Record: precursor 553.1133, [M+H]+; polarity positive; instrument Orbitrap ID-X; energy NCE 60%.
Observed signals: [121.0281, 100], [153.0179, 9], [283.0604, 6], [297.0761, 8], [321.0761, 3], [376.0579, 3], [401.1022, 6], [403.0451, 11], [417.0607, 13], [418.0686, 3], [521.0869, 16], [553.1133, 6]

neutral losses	CH4O (methanol) to 521.0869
formula	C31H20O10
smiles	COc1ccc(-c2cc(=O)c3c(O)cc(O)cc3o2)cc1-c1c(O)cc(O)c2c(=O)cc(-c3ccc(O)cc3)oc12
name	Bilobetin
main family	Ginkgoaceae
